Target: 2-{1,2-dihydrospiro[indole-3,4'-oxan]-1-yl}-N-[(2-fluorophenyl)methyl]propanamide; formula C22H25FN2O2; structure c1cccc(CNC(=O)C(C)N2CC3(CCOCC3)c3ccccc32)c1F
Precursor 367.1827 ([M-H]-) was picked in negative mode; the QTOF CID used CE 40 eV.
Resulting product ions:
strong (>30%): 188.108
medium (5-30%): 158.097 170.097 241.134
weak (<5%): 131.037 156.081 158.061 186.093
CCS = 190.3
